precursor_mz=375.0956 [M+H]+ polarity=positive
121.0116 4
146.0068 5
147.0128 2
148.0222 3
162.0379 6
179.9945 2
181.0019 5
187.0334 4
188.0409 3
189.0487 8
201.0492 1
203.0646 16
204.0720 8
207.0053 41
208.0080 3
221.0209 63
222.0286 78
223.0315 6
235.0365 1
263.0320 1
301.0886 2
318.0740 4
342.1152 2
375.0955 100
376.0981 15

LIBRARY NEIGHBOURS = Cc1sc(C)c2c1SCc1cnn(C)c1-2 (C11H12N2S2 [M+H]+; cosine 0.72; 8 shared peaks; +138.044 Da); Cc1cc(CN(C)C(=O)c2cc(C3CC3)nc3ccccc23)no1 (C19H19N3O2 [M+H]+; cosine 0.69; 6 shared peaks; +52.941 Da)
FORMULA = C17H18N4O2S2
FRAGMENTS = 221.0209 C10H9N2S2+, 207.0053 C9H7N2S2+, 189.0487 C10H9N2S+, 187.0334 C10H7N2S+, 146.0068 C8H4NS+
SMILES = Cc1nc(SCc2cc(=O)n(C)c(=O)n2C)c2c3c(sc2n1)CCC3
INSTRUMENT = Bruker timsTOF Pro 2
COLLISION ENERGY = stepped 20/40/60 eV
CCS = 183.2
